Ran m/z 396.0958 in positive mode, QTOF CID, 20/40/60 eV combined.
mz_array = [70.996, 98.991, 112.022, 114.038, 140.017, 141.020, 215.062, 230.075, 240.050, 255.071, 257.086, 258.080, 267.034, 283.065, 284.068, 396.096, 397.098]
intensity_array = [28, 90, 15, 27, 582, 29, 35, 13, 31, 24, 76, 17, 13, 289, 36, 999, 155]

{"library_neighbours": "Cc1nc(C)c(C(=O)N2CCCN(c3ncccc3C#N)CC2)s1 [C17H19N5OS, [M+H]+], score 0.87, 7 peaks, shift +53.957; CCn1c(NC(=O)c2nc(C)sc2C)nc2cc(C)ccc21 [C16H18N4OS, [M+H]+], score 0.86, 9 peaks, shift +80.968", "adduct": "[M+H]+", "neutral_mass": "395.0875", "formula": "C19H17N5OS2", "fragments": "283.065 C14H11N4OS+, 257.086 C13H13N4S+, 140.017 C6H6NOS+", "smiles": "Cc1nc(C(=O)Nc2nc(-c3ccccc3)c(-c3nccn3C)s2)c(C)s1"}
